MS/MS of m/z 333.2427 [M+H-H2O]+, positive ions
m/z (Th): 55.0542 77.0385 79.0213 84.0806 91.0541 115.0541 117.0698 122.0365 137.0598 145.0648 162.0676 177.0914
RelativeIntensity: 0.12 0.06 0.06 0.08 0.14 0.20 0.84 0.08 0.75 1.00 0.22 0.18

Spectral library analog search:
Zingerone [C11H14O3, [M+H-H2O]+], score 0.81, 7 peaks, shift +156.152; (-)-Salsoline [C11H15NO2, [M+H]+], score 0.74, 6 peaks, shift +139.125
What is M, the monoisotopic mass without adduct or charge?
350.2457
Identify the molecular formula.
C21H34O4
To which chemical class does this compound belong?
Methoxyphenols
Identify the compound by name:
10-Gingerol
Deduced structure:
CCCCCCCCCC(O)CC(=O)CCc1ccc(O)c(OC)c1
Genus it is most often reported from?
Zingiber
Which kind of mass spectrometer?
Orbitrap ID-X
CE:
60% (normalized)
